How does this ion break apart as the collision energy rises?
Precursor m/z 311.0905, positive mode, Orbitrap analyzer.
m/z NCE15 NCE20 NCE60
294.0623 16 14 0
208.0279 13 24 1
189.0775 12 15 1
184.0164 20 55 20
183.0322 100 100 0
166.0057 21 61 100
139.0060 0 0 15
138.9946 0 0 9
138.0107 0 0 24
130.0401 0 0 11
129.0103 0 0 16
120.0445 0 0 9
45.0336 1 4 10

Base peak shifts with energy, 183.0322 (C8H8ClN2O+) first, then 166.0057 (C8H5ClNO+) at the top of the ramp.
Q: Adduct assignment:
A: [M+H]+
Q: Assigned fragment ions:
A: 208.0279 C9H7ClN3O+; 189.0775 C9H9N4O+; 183.0322 C8H8ClN2O+; 166.0057 C8H5ClNO+; 139.0060 C6H4ClN2+; 138.0107 C7H5ClN+; 45.0336 C2H5O+
Q: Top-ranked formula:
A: C13H15ClN4O3
Q: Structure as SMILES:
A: COCCc1nc(CNc2ccc(Cl)cc2C(N)=O)no1
